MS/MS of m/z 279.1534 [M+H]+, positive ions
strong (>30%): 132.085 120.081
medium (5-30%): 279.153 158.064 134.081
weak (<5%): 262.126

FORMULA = C15H22N2OS
PRECURSOR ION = C15H23N2OS+
FRAGMENTS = 158.064 C7H12NOS+, 132.085 C6H14NS+, 120.081 C8H10N+
SMILES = CSCC1CCN(C(=O)C(N)Cc2ccccc2)C1
INSTRUMENT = Bruker timsTOF Pro 2
COLLISION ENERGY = 20 eV
CCS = 167.2
